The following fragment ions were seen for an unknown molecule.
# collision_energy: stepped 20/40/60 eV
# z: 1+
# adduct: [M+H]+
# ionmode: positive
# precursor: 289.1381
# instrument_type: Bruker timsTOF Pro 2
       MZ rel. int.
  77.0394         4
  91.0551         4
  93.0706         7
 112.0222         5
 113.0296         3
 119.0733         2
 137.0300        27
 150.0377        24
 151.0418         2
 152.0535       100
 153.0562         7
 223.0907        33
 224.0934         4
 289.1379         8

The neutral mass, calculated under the [M+H]+ assumption, is 289.1381 - 1.0073 = 288.1308 Da.
Candidate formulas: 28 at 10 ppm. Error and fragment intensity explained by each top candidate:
C13H21FN2O2S +0.2 ppm, 91%
C16H20N2OS +4.1 ppm, 92%
C13H24N2OS2 -7.6 ppm, 65%
C9H17FN8S +9.5 ppm, 78%
Fragments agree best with C16H20N2OS, which has 8 rings plus double bonds and a +4.1 ppm error.
Fragment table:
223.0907 C11H15N2OS+, loss of C5H6
152.0535 C8H10NS+, loss of C8H11NO
150.0377 C8H8NS+, loss of C8H13NO
137.0300 C7H7NS+, loss of C9H14NO
112.0222 C5H6NS+, loss of C11H15NO
93.0706 C7H9+, loss of C9H12N2OS
77.0394 C6H5+, loss of C10H16N2OS
Explained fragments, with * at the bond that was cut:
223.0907 *CC(*)C(=O)NC(c1nc(C)cs1)C1CC1
152.0535 *C(c1nc(C)cs1)C1CC1
150.0377 *C(c1nc(C)cs1)C1CC1
137.0300 *c1csc(C(*)C2CC2)n1
Answer: C16H20N2OS, Cc1csc(C(NC(=O)C2CC3C=CC2C3)C2CC2)n1
